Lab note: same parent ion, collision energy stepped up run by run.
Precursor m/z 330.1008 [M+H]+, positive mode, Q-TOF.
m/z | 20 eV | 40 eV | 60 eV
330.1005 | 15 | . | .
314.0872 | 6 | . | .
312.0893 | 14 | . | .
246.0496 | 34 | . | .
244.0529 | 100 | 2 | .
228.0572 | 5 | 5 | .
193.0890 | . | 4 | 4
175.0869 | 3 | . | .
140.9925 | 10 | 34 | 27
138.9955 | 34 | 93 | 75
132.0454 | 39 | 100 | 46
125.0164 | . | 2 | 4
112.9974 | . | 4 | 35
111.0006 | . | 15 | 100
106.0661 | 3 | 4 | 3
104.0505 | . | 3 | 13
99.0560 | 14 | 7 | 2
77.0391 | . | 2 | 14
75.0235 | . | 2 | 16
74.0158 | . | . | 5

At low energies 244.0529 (C14H11ClNO+) dominates the spectrum; 111.0006 (C6H4Cl+) does so at high energies.
1. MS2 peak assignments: 312.0893 C17H15ClN3O+, 244.0529 C14H11ClNO+, 138.9955 C7H4ClO+, 132.0454 C8H6NO+, 111.0006 C6H4Cl+, 104.0505 C7H6N+, 99.0560 C4H7N2O+, 77.0391 C6H5+
2. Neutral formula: C17H16ClN3O2
3. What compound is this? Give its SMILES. O=C(Nc1ccccc1CN1CCNC1=O)c1ccccc1Cl
